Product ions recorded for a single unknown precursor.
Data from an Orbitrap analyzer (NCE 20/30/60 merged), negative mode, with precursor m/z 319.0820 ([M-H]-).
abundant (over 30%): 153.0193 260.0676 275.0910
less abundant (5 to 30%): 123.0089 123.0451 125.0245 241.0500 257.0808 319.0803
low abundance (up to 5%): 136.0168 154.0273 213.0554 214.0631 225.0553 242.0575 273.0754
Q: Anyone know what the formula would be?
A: C16H16O7
Q: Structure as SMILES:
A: COc1cc(O)c(Oc2cc(C)cc(O)c2C(=O)O)c(CO)c1
Q: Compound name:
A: barceloneic acid A
